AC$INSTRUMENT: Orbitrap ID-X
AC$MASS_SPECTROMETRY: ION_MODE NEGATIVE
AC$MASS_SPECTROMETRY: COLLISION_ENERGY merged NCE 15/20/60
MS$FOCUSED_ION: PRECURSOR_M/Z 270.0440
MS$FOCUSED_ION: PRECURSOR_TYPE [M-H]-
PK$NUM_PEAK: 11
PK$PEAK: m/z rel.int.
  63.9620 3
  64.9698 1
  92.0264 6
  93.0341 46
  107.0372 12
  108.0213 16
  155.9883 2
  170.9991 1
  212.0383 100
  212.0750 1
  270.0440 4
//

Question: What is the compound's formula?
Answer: C11H13NO5S
Question: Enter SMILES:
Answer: C=CCNS(=O)(=O)c1ccc(OCC(=O)O)cc1
Question: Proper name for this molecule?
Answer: 2-{4-[(prop-2-en-1-yl)sulfamoyl]phenoxy}acetic acid
